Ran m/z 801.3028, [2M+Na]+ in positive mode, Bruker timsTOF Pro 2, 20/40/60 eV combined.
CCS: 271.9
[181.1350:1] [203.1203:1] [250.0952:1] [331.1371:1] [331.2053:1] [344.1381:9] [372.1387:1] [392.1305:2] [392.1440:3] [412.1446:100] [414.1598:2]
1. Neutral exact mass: 389.1551
2. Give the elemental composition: C20H21F2N3O3
3. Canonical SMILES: COc1c(C)cnc(CN(C)C(=O)c2cc3c(OC(F)F)cccc3[nH]2)c1C
4. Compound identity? 4-(difluoromethoxy)-N-[(4-methoxy-3,5-dimethylpyridin-2-yl)methyl]-N-methyl-1H-indole-2-carboxamide
